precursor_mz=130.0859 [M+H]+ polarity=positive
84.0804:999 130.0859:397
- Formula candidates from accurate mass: C6H11NO2 (-2.8 ppm)
- Formula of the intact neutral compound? C6H11NO2
- Losses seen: CH2O2 (formic acid (or H2O + CO)) to 84.0804
- Any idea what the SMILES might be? CN1CCCC1C(=O)O
- So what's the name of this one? N-Methyl-L-proline
- Taxonomic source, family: Rutaceae
- MS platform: Orbitrap ID-X
- Collision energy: NCE 20
